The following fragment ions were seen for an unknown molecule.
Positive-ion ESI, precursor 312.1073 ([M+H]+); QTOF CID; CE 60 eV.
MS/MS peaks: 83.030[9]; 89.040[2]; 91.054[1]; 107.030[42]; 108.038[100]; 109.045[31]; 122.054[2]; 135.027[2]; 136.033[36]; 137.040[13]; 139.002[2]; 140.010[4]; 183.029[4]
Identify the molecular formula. C15H18FNO3S. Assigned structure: CSCc1cc(C(=O)N2CCC(C(=O)O)CC2)ccc1F.
